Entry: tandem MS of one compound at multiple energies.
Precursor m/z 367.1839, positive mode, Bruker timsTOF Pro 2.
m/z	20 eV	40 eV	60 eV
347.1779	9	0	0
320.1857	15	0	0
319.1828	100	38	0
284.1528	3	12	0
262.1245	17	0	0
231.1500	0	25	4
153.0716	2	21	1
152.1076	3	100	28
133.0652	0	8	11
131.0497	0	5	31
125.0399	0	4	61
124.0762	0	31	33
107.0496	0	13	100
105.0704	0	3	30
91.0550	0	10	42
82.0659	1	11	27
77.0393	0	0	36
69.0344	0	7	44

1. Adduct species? [M+H]+
2. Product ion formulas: 153.0716 C9H10FO+, 133.0652 C9H9O+, 131.0497 C9H7O+, 125.0399 C7H6FO+, 124.0762 C7H10NO+, 107.0496 C7H7O+, 105.0704 C8H9+, 82.0659 C5H8N+
3. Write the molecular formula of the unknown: C19H24F2N2O3
4. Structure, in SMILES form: CCOc1ccccc1C(F)(F)C(=O)N1CCC(NC(=O)C2CC2)CC1
5. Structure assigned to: N-{1-[2-(2-ethoxyphenyl)-2,2-difluoroacetyl]piperidin-4-yl}cyclopropanecarboxamide
